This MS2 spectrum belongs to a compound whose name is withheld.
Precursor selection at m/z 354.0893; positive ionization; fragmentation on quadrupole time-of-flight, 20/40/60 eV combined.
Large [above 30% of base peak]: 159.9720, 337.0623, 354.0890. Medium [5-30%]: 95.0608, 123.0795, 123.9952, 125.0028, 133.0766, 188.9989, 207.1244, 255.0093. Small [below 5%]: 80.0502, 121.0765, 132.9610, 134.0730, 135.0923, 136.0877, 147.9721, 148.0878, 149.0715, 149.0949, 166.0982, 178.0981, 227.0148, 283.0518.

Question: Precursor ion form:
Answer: [M+H]+
Question: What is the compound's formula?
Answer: C15H17Cl2N5O
Question: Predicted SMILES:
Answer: Cn1cc(C2CN(Cc3ncc(Cl)cc3Cl)CC2C(N)=O)cn1
